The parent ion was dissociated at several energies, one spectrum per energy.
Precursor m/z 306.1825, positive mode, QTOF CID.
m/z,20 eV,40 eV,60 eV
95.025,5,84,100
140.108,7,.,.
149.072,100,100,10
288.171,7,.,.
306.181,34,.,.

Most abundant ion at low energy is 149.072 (C8H9N2O+); at high energy it is 95.025 (C4H3N2O+).
1. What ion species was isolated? [M+H]+
2. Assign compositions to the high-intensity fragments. 149.072 C8H9N2O+, 95.025 C4H3N2O+
3. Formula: C16H23N3O3
4. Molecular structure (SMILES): O=C(NC1CC(O)C12CCOCC2)c1cnn(CC2CC2)c1
